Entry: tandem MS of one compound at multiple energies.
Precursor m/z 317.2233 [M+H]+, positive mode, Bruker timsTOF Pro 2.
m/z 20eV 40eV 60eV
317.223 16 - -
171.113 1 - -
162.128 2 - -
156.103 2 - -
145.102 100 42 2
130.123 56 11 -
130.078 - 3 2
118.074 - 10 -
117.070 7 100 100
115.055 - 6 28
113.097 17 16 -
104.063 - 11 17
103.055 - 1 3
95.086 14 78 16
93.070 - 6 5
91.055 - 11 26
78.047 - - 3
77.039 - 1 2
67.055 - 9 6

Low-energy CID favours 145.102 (C11H13+), whereas high-energy CID favours 117.070 (C9H9+).
- Assigned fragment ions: 145.102 C11H13+, 130.123 C7H16NO+, 117.070 C9H9+, 115.055 C9H7+, 113.097 C7H13O+, 104.063 C8H8+, 95.086 C7H11+, 91.055 C7H7+
- Assigned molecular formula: C19H28N2O2
- Putative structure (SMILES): CC1CC(CNC(=O)NCc2ccc(C3CCC3)cc2)CCO1
